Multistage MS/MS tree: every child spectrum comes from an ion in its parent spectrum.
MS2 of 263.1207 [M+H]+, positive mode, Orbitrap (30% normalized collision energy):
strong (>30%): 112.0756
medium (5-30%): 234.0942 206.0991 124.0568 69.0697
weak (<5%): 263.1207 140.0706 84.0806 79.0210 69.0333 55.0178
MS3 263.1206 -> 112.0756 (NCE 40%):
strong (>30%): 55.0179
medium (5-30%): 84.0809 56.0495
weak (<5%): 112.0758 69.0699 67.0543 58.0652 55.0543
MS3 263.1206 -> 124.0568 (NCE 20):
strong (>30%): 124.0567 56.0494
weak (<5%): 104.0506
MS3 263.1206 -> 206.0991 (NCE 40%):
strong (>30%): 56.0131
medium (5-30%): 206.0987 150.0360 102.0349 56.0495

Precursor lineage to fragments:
C11H17F2N2O3+ -(C5H7F2NO2)-> C6H10NO+
C11H17F2N2O3+ -(C7H9NO2)-> C4H8F2NO+
C11H17F2N2O3+ -(C2H3NO)-> C9H14F2NO2+
formula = C11H16F2N2O3
smiles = CC1(C(=O)N2CC(OC(F)F)C2)CCC(=O)NC1
